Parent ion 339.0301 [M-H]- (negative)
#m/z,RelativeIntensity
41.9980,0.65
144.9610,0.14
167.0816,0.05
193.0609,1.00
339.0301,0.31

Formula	C15H14Cl2N2O3
Fragments	193.0609 C9H9N2O3-, 167.0816 C8H11N2O2-, 144.9610 C6H3Cl2-, 41.9980 CNO-
Smiles	c1ccc(C(=O)NCCCNC(=O)c2cc(Cl)ccc2Cl)o1
Instrument	Orbitrap ID-X
Collision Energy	NCE 20
